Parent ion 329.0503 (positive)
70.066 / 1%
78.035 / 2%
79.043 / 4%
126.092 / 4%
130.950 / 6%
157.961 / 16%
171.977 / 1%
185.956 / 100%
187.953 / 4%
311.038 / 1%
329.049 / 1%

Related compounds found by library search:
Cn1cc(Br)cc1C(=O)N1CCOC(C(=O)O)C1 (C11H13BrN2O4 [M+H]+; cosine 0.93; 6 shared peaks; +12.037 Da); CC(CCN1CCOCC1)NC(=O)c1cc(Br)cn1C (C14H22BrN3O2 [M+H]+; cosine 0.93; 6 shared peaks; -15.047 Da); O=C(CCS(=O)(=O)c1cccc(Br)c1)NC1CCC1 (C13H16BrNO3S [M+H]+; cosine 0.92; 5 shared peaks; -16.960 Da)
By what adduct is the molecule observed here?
[M+H]+
Formula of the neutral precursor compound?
C13H17BrN2O3
Composition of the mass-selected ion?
C13H18BrN2O3+
Structure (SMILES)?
CC(CN(C(=O)c1cc(Br)cn1C)C1CC1)C(=O)O
Which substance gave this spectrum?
3-[1-(4-bromo-1-methyl-1H-pyrrol-2-yl)-N-cyclopropylformamido]-2-methylpropanoic acid
Which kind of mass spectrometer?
Bruker timsTOF Pro 2
Collision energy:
stepped 20/40/60 eV
Collision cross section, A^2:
164.5
